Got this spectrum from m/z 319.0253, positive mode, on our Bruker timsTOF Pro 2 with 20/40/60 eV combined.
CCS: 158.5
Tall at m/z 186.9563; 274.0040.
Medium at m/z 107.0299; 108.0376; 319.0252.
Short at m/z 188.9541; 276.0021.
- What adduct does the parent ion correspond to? [M+H]+
- Monoisotopic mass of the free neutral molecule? 318.0179
- Molecular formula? C12H13BrF2N2O
- Report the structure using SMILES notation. NC(=O)C1CC(F)CN1Cc1cc(Br)ccc1F
